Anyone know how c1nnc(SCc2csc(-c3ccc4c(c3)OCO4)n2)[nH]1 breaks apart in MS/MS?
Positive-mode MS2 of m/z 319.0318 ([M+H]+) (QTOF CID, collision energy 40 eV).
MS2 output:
{"x": [70.995, 148.040, 161.006, 188.017, 218.028, 220.025], "h": [0.32, 0.67, 0.05, 0.11, 1.00, 0.08]}
CCS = 166.9
